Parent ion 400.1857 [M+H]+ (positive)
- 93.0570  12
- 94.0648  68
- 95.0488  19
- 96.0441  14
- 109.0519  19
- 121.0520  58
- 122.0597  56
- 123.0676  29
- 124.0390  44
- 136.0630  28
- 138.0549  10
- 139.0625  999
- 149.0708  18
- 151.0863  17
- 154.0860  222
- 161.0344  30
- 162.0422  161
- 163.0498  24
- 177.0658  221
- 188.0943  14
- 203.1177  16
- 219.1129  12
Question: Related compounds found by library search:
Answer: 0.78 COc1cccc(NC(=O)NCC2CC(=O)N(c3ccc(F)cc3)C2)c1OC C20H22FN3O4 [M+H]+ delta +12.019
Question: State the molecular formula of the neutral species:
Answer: C21H25N3O5
Question: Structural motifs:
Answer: lactam; methoxy; urea; benzene ring
Question: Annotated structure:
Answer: COc1cccc(NC(=O)Nc2ccc3c(c2)N(C)C(=O)C(C)(C)CO3)c1OC
Question: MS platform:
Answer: Orbitrap ID-X
Question: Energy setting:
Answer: NCE 60%
